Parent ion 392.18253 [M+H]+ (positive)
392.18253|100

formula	C20H21N7O2
precursor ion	C20H22N7O2+
rdbe	14
instrument	Orbitrap ID-X
collision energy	20% (normalized)
